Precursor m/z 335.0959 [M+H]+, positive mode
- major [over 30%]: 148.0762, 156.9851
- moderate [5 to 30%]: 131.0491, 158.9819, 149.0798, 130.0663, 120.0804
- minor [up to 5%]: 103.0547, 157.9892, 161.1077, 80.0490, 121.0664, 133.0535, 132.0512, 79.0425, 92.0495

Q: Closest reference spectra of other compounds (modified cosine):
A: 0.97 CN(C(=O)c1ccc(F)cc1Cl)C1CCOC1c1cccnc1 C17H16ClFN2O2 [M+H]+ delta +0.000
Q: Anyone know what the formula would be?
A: C17H16ClFN2O2
Q: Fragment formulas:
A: 156.9851 C7H3ClFO+; 148.0762 C9H10NO+; 131.0491 C9H7O+; 120.0804 C8H10N+; 103.0547 C8H7+
Q: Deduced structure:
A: CN(C(=O)c1ccc(Cl)cc1F)C1CCOC1c1cccnc1
Q: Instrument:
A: Bruker timsTOF Pro 2
Q: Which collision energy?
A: 40 eV
Q: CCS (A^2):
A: 176.5
